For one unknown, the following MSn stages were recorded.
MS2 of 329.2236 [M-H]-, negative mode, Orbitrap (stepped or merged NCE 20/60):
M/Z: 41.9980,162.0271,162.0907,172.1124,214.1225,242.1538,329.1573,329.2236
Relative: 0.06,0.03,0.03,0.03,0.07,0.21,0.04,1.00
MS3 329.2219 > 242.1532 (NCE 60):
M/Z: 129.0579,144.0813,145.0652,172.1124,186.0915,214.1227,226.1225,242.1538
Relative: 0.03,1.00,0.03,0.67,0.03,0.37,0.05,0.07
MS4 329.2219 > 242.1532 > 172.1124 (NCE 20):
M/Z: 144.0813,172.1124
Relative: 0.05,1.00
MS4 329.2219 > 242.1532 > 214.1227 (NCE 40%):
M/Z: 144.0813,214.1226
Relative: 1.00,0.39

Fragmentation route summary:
C20H29N2O2- -(C4H9NO)-> C16H20NO- -(C4H6O)-> C12H14N-
C20H29N2O2- -(C4H9NO)-> C16H20NO- -(C2H4)-> C14H16NO-
1. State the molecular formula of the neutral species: C20H30N2O2
2. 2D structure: CC(C)NC(=O)C1(c2ccc(NC(=O)C(C)C)cc2)CCCCC1
